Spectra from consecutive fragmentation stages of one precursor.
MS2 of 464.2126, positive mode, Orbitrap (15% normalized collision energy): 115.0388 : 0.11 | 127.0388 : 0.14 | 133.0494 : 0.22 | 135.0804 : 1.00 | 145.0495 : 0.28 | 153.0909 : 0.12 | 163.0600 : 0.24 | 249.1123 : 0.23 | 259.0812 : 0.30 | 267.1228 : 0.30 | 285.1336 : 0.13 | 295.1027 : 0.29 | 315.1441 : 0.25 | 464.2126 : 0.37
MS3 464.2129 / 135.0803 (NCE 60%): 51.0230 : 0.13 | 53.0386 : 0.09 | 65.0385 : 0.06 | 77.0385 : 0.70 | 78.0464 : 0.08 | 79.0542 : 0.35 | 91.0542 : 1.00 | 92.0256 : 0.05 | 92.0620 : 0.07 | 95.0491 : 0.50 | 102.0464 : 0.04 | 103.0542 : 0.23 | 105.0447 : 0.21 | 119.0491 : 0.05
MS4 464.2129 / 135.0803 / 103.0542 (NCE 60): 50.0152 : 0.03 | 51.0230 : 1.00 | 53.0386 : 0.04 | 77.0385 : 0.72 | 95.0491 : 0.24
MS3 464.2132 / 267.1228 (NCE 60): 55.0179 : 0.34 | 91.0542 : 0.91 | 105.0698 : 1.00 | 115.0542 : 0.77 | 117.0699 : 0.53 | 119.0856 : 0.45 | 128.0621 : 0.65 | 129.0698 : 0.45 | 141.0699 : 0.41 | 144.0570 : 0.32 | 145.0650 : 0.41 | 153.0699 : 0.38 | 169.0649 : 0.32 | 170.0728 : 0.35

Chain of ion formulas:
C20H34NO11+, minus C11H23NO10 gives C9H11O+, minus CH4O gives C8H7+
C20H34NO11+, minus C6H15NO6 gives C14H19O5+
Question: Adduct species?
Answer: [M+NH4]+
Question: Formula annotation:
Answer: C20H30O11
Question: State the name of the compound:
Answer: 2-(4-methoxyphenyl)ethyl 6-O-a-L-arabinopyranosyl-b-D-glucopyranoside
Question: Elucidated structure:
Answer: COc1ccc(CCOC2OC(COC3OCC(O)C(O)C3O)C(O)C(O)C2O)cc1
